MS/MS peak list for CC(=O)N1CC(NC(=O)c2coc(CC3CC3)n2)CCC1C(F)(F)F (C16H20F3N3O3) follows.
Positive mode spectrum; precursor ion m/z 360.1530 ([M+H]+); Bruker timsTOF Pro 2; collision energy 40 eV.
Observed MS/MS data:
| m/z | rel. int. |
|---|---|
| 318.1420 | 56 |
| 301.1157 | 22 |
| 167.0827 | 110 |
| 152.0691 | 999 |
| 150.0559 | 259 |
| 132.0625 | 52 |
| 98.0222 | 28 |
